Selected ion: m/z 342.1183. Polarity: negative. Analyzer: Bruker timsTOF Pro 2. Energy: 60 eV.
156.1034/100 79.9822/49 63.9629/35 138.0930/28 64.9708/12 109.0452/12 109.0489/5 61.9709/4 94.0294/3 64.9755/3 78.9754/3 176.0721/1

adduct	[M-H]-
neutral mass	343.1254
formula	C16H22FNO4S
fragments	156.1034 C8H14NO2-, 138.0930 C8H12NO-, 109.0452 C7H6F-, 94.0294 C5H4NO-, 79.9822 H2NO2S-, 64.9708 HO2S-, 63.9629 O2S-, 61.9709 NOS-
smiles	Cc1cc(F)ccc1CS(=O)(=O)NC1CCCCC1CC(=O)O
